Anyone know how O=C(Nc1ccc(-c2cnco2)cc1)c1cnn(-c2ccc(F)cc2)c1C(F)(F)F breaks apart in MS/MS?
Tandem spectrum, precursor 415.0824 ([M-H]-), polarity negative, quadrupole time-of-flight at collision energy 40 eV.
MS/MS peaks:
[
1) 110.0412 [7%]
2) 159.0358 [100%] [C9H4FN2-]
3) 162.0160 [2%]
4) 182.0222 [4%]
5) 202.0290 [37%]
6) 229.0401 [77%]
]
Collision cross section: 196.5
